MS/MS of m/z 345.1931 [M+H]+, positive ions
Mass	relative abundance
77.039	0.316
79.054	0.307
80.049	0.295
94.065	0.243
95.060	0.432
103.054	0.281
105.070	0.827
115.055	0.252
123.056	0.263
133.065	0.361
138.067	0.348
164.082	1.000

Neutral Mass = 344.1848
Formula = C18H24N4O3
Diagnostic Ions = 77.039 = phenyl
Smiles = c1(C)nn(CCOC)c(C)c1NC(=O)NC1c2ccccc2CC1O
Instrument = Bruker timsTOF Pro 2
Collision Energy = 60 eV
Ccs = 188.4
